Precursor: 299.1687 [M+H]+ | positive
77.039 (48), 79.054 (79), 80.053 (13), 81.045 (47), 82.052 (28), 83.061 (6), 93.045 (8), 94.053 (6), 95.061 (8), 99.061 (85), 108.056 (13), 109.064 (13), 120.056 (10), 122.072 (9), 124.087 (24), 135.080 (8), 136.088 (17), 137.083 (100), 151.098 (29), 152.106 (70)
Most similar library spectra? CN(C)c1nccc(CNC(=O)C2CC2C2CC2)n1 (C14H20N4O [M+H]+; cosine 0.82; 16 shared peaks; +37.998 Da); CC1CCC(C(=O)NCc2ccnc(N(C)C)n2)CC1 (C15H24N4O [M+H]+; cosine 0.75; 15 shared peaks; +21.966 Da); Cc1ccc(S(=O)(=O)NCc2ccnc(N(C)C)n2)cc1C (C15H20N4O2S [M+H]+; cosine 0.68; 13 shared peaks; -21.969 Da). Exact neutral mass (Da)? 298.1605. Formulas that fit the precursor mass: C11H21F3N4O2 (-0.8 ppm), C14H20F2N4O (+3.0 ppm), C7H17F3N10 (+8.2 ppm); 22 CHNOPSFCl formulas within 10 ppm. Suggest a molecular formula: C14H20F2N4O. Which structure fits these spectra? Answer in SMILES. CN(C)c1nccc(CNC(=O)C2CCCC(F)(F)C2)n1. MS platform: Bruker timsTOF Pro 2. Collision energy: 60 eV. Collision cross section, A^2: 170.6.
